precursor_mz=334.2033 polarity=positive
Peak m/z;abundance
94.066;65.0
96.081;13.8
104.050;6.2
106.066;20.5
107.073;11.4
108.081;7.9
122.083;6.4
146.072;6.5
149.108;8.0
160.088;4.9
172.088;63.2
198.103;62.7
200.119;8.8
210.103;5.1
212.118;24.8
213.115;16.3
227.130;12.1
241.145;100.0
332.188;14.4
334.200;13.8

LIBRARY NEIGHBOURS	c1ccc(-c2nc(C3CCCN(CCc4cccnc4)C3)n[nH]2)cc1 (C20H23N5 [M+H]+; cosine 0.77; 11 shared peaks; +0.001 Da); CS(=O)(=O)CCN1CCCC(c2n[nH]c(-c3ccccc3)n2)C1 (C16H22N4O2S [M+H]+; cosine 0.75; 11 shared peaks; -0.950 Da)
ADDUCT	[M+H]+
FORMULA	C20H23N5
PRECURSOR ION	C20H24N5+
SMILES	Cc1cc(CN2CCCC(c3n[nH]c(-c4ccccc4)n3)C2)ccn1
INSTRUMENT	Bruker timsTOF Pro 2
COLLISION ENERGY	40 eV
CCS	180.6
